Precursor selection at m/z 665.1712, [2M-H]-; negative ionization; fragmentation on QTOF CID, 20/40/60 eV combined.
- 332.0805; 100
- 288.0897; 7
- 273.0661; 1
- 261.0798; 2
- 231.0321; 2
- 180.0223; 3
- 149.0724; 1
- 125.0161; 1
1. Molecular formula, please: C16H16ClN3O3
2. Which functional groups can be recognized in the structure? carboxylic acid; amide; benzene ring; pyrazole; aryl chloride
3. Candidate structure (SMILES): O=C(O)CN(Cc1ccc(Cl)cc1)C(=O)c1cnn(C2CC2)c1
